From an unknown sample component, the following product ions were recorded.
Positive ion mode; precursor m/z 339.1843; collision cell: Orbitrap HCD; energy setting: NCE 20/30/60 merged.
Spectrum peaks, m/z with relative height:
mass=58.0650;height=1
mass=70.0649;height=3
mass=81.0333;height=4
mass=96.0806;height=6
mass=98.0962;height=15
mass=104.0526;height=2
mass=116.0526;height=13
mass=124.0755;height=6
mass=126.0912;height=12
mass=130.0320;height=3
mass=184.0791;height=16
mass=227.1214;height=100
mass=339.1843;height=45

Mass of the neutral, [M+H]+ basis: 339.1843 - 1.0073 = 338.1770 Da
16 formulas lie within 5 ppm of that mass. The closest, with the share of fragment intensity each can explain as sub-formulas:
C11H27ClN8S +0.7 ppm, 87%
C16H26N4O2S -1.8 ppm, 100%
C9H23FN10OS +2.7 ppm, 100%
Tied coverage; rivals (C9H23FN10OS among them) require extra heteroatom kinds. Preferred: C16H26N4O2S, -1.8 ppm, RDBE 6.
Given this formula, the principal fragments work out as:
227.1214 C11H19N2OS+, loss of C5H8N2O
184.0791 C9H14NOS+, loss of C7H13N3O
126.0912 C7H12NO+, loss of C9H15N3OS
124.0755 C7H10NO+, loss of C9H17N3OS
116.0526 C5H10NS+, loss of C11H17N3O2
98.0962 C6H12N+, loss of C10H15N3O2S
96.0806 C6H10N+, loss of C10H17N3O2S
81.0333 C5H5O+, loss of C11H22N4OS
70.0649 C4H8N+, loss of C12H19N3O2S
Fragment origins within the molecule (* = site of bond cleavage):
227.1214 *CN1CCCC(C(=O)N2CCSCC2)C1
126.0912 *CN1CCCC(C(*)=O)C1
124.0755 *CN1CCCC(C(*)=O)C1
98.0962 *CN1CCCC(*)C1
Output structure CC(C)c1noc(CN2CCCC(C(=O)N3CCSCC3)C2)n1, formula C16H26N4O2S.
